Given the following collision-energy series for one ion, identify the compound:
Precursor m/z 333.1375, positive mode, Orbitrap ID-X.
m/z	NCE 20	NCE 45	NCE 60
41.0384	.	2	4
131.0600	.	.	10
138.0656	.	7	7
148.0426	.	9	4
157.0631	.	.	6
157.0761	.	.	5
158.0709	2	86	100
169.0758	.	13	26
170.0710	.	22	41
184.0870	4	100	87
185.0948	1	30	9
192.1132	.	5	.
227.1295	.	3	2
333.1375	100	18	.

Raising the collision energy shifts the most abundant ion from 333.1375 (C16H21N4O2S+) to 158.0709 (C9H8N3+).
1. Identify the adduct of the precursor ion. [M+H]+
2. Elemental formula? C16H20N4O2S
3. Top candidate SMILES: CN(CC1CN(c2ncnc3ccccc23)C1)S(=O)(=O)C1CC1
